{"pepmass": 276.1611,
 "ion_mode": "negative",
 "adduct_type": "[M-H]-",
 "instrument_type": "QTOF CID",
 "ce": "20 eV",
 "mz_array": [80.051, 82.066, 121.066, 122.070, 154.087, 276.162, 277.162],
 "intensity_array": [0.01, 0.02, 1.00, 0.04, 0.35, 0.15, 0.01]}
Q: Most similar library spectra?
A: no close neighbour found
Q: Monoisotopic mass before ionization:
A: 277.1678
Q: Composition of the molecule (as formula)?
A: C16H23NO3
Q: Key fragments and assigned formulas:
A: 154.087 C8H12NO2-, 121.066 C8H9O-
Q: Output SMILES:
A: Cc1cccc(C)c1OC1CCN(CCC(=O)O)CC1
